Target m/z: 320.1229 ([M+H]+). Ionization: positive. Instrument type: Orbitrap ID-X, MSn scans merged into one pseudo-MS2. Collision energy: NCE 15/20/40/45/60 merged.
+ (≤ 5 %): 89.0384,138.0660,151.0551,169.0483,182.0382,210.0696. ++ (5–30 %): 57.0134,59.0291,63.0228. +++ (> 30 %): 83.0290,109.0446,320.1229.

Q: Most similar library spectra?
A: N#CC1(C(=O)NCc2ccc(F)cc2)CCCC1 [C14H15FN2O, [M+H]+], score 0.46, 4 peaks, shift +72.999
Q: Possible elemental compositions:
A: C16H18FN3OS (+0.5 ppm), C11H21F3NO4P (-1.3 ppm), C15H20ClF2NO2 (+1.8 ppm), C11H13F4N7 (-3.9 ppm); 21 CHNOPSFCl formulas within 5 ppm
Q: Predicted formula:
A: C16H18FN3OS
Q: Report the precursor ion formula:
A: C16H19FN3OS+
Q: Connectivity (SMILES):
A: c1ccc(Cn2c(N3CCSCC3)nc(C)cc2=O)cc1F
